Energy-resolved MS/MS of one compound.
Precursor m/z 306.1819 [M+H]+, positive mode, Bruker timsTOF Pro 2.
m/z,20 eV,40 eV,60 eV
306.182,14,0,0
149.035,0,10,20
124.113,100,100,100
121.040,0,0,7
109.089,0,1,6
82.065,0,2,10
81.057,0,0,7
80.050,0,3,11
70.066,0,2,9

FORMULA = C16H23N3O3
SMILES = C1CC1C(C(=O)Nc1cc(C)[nH]c1C(=O)OC)N1CCCC1
